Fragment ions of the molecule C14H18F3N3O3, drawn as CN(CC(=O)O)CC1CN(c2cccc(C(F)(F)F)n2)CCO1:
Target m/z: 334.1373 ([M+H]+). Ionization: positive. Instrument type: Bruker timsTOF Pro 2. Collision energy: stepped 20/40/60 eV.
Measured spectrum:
(334.138,100) | (189.064,70) | (245.090,43) | (169.057,19) | (146.022,17) | (201.064,17) | (175.048,12) | (128.031,10) | (142.047,9) | (219.074,9) | (155.042,8)
